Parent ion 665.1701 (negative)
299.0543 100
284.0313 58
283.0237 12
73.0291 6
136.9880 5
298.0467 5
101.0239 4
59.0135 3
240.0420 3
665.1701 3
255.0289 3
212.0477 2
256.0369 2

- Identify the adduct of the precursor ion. [M-H]-
- What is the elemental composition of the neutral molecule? C30H34O17
- Identify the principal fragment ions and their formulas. 299.0543 C16H11O6-; 284.0313 C15H8O6-; 283.0237 C15H7O6-
- Any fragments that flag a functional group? 59.0135 = acetate or sugar cross-ring ion
- What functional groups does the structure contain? ester; phenol; alcohol; methoxy; glycoside; benzene ring
- Molecular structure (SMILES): COc1ccc(-c2cc(=O)c3c(O)cc(OC4OC(CO)C(O)C(O)C4OC4OC(COC(C)=O)C(O)C(O)C4O)c(O)c3o2)cc1
- What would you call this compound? 7-[2-O-(6-O-Acetyl-beta-D-allopyranosyl)-beta-D-glucopyranosyloxy]-5,8-dihydroxy-4'-methoxyflavone
- Anyone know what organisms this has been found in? Stachys recta, Stachys palaestina and 6 more
- MS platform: Orbitrap ID-X
- Energy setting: NCE 20/30/60 merged
